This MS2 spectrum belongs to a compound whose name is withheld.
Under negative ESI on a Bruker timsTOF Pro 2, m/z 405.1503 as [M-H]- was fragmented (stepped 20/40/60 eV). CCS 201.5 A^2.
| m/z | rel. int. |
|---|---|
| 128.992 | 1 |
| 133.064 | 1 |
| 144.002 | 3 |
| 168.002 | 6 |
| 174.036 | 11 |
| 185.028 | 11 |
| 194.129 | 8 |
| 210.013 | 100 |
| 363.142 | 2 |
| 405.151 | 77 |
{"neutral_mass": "406.1572", "precursor_ion": "C20H23ClFN4O2-", "fragments": "210.013 C10H6ClFNO-; 185.028 C8H7ClFN2-; 174.036 C10H5FNO-", "formula": "C20H24ClFN4O2", "rdbe": "10", "groups": "amide; lactam; benzene ring; pyrazole; aryl fluoride; aryl chloride", "smiles": "Cc1nn(C(C)C)c(C)c1CC(=O)NC1CC(=O)N(c2ccc(Cl)c(F)c2)C1", "name": "N-[1-(4-chloro-3-fluorophenyl)-5-oxopyrrolidin-3-yl]-2-[3,5-dimethyl-1-(propan-2-yl)-1H-pyrazol-4-yl]acetamide"}
